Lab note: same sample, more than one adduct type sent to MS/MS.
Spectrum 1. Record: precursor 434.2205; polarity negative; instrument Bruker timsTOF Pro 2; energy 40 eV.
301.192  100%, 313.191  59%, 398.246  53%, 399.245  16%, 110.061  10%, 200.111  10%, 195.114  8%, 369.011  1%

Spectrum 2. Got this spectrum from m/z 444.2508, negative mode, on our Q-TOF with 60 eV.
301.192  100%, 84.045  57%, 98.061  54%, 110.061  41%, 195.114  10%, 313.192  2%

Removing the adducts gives 399.2511 from 434.2205 as [M+Cl]-, 399.2526 from 444.2508 as [M+HCOO]-.
Formula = C23H33N3O3
Fragments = from the [M+Cl]- precursor, 398.246 C23H32N3O3-, 313.191 C19H25N2O2-, 301.192 C18H25N2O2-, 195.114 C10H15N2O2-, 110.061 C6H8NO-
Smiles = O=C(NC1CN(Cc2ccccc2)CCC1CO)C1CCCN(C(=O)C2CC2)C1
